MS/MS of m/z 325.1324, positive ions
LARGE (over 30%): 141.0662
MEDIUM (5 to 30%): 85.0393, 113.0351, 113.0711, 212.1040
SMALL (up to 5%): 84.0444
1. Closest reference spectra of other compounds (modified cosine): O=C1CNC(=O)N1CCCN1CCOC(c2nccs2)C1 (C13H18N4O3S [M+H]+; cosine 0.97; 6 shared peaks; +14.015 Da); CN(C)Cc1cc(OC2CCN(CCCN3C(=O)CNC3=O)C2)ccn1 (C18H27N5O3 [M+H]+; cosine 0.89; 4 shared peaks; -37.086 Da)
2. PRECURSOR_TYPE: [M+H]+
3. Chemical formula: C14H20N4O3S
4. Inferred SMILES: Cc1csc(C2CN(CCCN3C(=O)CNC3=O)CCO2)n1
5. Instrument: Bruker timsTOF Pro 2
6. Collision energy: 40 eV
7. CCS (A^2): 176.9
